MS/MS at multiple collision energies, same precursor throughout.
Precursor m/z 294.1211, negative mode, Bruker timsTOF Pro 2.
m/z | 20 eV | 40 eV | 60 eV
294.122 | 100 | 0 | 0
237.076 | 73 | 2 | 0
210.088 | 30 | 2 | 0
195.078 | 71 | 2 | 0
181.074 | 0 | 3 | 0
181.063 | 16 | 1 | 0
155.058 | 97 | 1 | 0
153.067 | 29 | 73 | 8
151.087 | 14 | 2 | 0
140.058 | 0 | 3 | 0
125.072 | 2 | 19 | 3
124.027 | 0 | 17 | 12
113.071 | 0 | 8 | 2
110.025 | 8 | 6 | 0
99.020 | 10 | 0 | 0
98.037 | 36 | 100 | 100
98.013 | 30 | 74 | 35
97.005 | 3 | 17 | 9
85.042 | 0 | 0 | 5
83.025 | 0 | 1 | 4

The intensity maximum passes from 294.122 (C12H16N5O4-) at low energy to 98.037 (C3H4N3O-) at high energy.
Adduct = [M-H]-
Fragments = 195.078 C9H11N2O3-, 181.063 C8H9N2O3-, 155.058 C5H7N4O2-, 153.067 C7H9N2O2-, 151.087 C8H11N2O-, 125.072 C6H9N2O-, 98.037 C3H4N3O-
Formula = C12H17N5O4
Smiles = CC(C)N1C(=O)CC(NC(=O)Cn2ncn(C)c2=O)C1=O
Name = N-[2,5-dioxo-1-(propan-2-yl)pyrrolidin-3-yl]-2-(4-methyl-5-oxo-4,5-dihydro-1H-1,2,4-triazol-1-yl)acetamide
